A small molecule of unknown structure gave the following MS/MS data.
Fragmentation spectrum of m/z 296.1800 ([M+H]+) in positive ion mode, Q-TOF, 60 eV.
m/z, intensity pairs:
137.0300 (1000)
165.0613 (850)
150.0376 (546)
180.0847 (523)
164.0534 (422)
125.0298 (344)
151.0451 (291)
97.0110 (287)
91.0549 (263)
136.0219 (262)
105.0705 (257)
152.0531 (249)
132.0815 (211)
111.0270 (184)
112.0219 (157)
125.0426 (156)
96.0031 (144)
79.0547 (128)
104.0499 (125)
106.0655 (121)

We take [M+H]+, so the intact neutral weighs 296.1800 - 1.0073 = 295.1727 Da.
16 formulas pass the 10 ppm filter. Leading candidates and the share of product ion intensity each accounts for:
C15H25N3OS +3.0 ppm, 100%
C20H22FN -3.1 ppm, 17%
C17H23F2NO -6.9 ppm, 17%
C8H22FN9S +8.2 ppm, 72%
C12H21N7O2 -10.0 ppm, 17%
Final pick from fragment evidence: C15H25N3OS, at +3.0 ppm, RDBE 5.
Breaking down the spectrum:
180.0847 C10H14NS+, loss of C5H12N2O
165.0613 C9H11NS+, loss of C6H15N2O
164.0534 C9H10NS+, loss of C6H16N2O
151.0451 C8H9NS+, loss of C7H17N2O
150.0376 C8H8NS+, loss of C7H18N2O
137.0300 C7H7NS+, loss of C8H19N2O
125.0298 C6H7NS+, loss of C9H19N2O
Identity: 2-{[(6,6-dimethyl-4,5,6,7-tetrahydro-1,3-benzothiazol-2-yl)methyl](methyl)amino}-N,N-dimethylacetamide, C15H25N3OS, structure CN(CC(=O)N(C)C)Cc1nc2c(s1)CC(C)(C)CC2.
